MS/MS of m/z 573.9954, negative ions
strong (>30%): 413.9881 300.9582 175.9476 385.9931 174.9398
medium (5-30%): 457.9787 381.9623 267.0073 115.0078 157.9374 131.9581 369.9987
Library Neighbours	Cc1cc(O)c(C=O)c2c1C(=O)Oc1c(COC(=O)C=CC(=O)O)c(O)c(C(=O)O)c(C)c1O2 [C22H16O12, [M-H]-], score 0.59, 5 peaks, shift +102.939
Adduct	[M-H]-
Formula	C17H17N7O8S4
Precursor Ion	C17H16N7O8S4-
Fragments	457.9787 C15H12N3O8S3-, 175.9476 C4H2NO3S2-, 157.9374 C4NO2S2-, 131.9581 C3H2NOS2-, 115.0078 C2H3N4S-
Rdbe	13
Class	Lactams / Beta lactams
Smiles	COC1(NC(=O)C2SC(=C(C(N)=O)C(=O)O)S2)C(=O)N2C(C(=O)O)=C(CSc3nnnn3C)CSC21
Name	cefotetan
Instrument	Orbitrap ID-X
Collision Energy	NCE 15%
